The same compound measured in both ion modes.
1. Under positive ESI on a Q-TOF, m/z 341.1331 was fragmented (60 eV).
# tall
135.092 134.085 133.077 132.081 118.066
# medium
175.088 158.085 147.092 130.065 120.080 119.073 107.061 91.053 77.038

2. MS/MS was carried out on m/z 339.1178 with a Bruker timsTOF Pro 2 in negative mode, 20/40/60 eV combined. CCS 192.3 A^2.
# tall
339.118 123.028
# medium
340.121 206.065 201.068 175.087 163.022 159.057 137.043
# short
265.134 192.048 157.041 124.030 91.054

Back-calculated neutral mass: 340.1258 from 341.1331 as [M+H]+, 340.1251 from 339.1178 as [M-H]-.
formula: C19H20N2O2S
fragments: from the [M+H]+ precursor, 135.092 C8H11N2+, 134.085 C8H10N2+, 133.077 C8H9N2+, 132.081 C9H10N+, 118.066 C8H8N+
smiles: CC(=O)N1CCc2cc(NC(=O)CSc3ccc(C)cc3)ccc21
